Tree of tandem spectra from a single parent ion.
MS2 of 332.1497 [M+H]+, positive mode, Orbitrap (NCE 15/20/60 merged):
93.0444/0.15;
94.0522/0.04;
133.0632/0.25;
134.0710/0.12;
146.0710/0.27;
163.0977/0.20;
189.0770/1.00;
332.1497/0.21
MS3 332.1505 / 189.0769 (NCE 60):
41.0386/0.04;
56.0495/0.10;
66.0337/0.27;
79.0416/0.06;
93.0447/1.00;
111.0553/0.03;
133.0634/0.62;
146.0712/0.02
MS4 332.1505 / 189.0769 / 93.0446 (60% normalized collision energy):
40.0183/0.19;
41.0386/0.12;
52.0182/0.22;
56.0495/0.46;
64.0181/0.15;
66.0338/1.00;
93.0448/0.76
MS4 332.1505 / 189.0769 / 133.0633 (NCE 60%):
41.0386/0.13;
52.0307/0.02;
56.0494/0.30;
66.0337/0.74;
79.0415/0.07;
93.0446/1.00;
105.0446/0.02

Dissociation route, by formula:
C19H18N5O+, minus C10H9N gives C9H9N4O+, minus C2H2NO gives C7H7N3+
- What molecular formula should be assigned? C19H17N5O
- Enter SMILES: O=C(NCCc1nnc2ccccn12)Nc1cccc2ccccc12
